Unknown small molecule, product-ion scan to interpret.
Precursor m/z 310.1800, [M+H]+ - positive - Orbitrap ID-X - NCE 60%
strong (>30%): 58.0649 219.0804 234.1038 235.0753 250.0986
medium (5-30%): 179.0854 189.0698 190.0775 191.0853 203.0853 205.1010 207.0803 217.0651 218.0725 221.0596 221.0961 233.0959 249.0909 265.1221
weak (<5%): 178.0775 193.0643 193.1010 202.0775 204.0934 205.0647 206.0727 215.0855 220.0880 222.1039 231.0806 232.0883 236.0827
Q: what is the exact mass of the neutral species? 309.1729. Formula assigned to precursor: C20H24NO2+. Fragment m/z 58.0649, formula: C3H8N+. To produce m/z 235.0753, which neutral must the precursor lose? C4H13N. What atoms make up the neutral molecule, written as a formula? C20H23NO2. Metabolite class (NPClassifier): Alkaloids / Tyrosine alkaloids / Aporphine alkaloids. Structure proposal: c12ccccc1ccc1c(CCN(C)C)cc(OC)c(OC)c12. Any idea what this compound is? Atherosperminine.
